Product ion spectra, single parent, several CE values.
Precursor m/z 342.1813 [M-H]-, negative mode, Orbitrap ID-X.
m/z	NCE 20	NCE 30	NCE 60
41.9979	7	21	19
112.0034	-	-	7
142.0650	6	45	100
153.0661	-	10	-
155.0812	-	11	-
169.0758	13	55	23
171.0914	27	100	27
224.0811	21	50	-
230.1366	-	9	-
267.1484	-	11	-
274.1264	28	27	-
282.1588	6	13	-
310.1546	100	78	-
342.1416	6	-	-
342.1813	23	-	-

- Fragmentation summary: 310.1546 C18H20N3O2-, 282.1588 C17H20N3O-, 267.1484 C17H19N2O-, 224.0811 C13H10N3O-, 171.0914 C11H11N2-, 169.0758 C11H9N2-, 155.0812 C7H11N2O2-, 153.0661 C7H9N2O2-
- Proposed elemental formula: C19H25N3O3
- What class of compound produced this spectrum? Organic acids and derivatives / Carboxylic acids and derivatives
- Elucidated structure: C(C(C)C)C(NC(=O)N1CCc2c([nH]c3ccccc23)C1)C(=O)OC
